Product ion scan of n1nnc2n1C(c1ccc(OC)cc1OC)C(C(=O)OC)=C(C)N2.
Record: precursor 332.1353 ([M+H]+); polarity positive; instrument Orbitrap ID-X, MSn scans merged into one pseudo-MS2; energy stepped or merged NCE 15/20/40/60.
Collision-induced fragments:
1) 332.1362; 28 = C15H18N5O4+
2) 300.1097; 22 = C14H14N5O3+
3) 272.1032; 100
4) 244.1081; 43
5) 230.0813; 78 = C13H12NO3+
6) 215.0577; 26
7) 191.0814; 38
8) 186.0546; 25
